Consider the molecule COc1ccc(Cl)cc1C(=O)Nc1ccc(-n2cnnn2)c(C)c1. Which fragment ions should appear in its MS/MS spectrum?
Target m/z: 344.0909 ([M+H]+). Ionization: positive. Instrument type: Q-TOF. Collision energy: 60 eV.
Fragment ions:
74.0158 3 C6H2+
75.0237 11 C6H3+
77.0389 11 C6H5+
97.9923 13 C5H3Cl+
111.0002 65 C6H4Cl+
113.0156 4 C6H6Cl+
119.0612 3
125.9872 100
132.0443 3 C8H6NO+
138.9948 2 C7H4ClO+
139.0062 5
146.0717 4
153.9821 21
169.0054 44 C8H6ClO2+
174.0664 2
202.0734 3
CCS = 275.6
